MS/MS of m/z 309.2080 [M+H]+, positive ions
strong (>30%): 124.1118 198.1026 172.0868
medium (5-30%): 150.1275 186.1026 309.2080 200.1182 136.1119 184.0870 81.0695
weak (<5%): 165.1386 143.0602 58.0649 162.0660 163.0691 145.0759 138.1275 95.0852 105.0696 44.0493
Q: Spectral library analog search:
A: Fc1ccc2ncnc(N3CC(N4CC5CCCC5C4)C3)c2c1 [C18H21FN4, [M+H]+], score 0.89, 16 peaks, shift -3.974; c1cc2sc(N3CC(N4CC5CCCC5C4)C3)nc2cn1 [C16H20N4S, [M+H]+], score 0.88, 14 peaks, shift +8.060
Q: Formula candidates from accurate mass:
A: C16H33FS2 (-0.2 ppm), C19H24N4 (+2.0 ppm), C15H29FO5 (+2.7 ppm), C18H29ClN2 (-3.9 ppm); 8 CHNOPSFCl formulas within 5 ppm
Q: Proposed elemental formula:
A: C19H24N4
Q: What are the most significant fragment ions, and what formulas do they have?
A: 198.1026 C12H12N3+, 172.0868 C10H10N3+, 124.1118 C8H14N+
Q: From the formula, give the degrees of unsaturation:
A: 10
Q: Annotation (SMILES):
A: Cc1nnc(N2CC(N3CC4CCCC4C3)C2)c2ccccc12
Q: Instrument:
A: Orbitrap ID-X
Q: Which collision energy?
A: NCE 45
